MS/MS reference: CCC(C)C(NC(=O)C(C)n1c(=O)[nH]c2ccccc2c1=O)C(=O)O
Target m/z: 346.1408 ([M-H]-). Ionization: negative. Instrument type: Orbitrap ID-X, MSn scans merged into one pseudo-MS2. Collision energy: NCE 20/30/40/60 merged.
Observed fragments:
• Mz:214.0611, y:100, annotation:C11H8N3O2-
• Mz:171.0556, y:77, annotation:C10H7N2O-
• Mz:144.0449, y:69
• Mz:130.0867, y:36, annotation:C6H12NO2-
• Mz:160.0510, y:27
• Mz:199.0379, y:23
• Mz:156.0323, y:23, annotation:C9H4N2O-
• Mz:212.0456, y:14, annotation:C11H6N3O2-
• Mz:227.0689, y:14
• Mz:116.0502, y:13
• Mz:144.0324, y:13, annotation:C8H4N2O-
• Mz:41.9982, y:12, annotation:CNO-
• Mz:184.0509, y:9, annotation:C10H6N3O-
• Mz:116.0376, y:9, annotation:C7H4N2-
• Mz:117.0454, y:8, annotation:C7H5N2-
• Mz:170.0353, y:5, annotation:C9H4N3O-
